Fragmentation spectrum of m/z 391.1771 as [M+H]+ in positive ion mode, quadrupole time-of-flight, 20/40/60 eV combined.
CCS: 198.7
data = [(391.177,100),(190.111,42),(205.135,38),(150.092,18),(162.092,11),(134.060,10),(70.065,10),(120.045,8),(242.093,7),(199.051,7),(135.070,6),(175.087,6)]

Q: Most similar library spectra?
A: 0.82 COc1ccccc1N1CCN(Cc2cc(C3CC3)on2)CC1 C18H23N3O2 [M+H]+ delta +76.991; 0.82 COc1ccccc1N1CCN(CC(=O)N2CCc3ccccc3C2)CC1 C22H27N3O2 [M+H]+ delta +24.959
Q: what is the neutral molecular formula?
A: C22H22N4O3
Q: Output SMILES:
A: COc1ccccc1N1CCN(Cc2nc3c(oc4ccccc43)c(=O)[nH]2)CC1
